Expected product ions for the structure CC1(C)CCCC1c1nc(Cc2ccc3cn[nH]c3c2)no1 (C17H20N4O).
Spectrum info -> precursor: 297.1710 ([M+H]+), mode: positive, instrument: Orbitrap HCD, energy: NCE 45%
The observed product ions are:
#m/e;RA;Ion
55.054;0.33;C4H7+
69.070;0.04;C5H9+
97.101;0.17;C7H13+
131.060;1.00;C8H7N2+
133.063;0.03;
146.071;0.13;
156.056;0.03;
158.071;0.05;
173.082;0.34;C9H9N4+
174.066;0.05;
297.171;0.19;C17H21N4O+
